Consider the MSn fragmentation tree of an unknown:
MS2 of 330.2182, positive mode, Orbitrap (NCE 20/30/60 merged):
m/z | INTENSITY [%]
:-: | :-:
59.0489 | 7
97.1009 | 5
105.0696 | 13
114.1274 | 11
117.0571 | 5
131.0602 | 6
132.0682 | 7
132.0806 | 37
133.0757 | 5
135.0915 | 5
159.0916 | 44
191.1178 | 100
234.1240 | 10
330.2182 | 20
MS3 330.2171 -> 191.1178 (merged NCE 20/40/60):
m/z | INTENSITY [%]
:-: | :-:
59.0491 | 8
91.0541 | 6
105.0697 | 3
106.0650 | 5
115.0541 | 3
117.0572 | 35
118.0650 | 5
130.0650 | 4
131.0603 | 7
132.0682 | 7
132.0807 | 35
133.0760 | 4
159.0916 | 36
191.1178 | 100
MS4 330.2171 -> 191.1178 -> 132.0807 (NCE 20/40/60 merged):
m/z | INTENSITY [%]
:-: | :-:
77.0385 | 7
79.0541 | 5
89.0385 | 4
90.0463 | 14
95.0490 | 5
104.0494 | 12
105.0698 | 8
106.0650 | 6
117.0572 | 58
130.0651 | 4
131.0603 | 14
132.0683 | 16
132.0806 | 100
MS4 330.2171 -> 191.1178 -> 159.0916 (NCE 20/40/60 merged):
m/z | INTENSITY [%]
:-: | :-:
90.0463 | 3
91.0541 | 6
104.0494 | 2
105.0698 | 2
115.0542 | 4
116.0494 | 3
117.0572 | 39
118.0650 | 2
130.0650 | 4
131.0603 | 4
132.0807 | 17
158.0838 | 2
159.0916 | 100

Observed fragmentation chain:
C19H28N3O2+ -(C8H13NO)-> C11H15N2O+ -(C2H5NO)-> C9H10N+
C19H28N3O2+ -(C8H13NO)-> C11H15N2O+ -(CH4O)-> C10H11N2+
Adduct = [M+H]+
Formula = C19H27N3O2
Smiles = C(=O)(Nc1cn(CCOC)c2ccccc12)NC1CCCCC1C
